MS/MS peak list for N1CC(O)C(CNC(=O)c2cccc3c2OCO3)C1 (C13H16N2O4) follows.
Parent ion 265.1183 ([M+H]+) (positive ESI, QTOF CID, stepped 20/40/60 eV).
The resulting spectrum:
149.024=100%
265.119=82%
247.109=26%
82.066=9%
121.029=5%
166.051=3%
202.087=3%
